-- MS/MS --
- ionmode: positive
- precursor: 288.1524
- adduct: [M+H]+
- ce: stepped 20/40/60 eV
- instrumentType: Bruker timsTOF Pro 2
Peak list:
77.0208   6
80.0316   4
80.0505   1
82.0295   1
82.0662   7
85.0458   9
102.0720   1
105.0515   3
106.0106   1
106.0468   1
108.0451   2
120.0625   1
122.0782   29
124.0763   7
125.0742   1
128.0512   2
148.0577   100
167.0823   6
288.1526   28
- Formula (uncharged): C13H19F2N3O2
- Write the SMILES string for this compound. FC(F)C1CCCN1C(=O)NCCc1c(C)noc1C
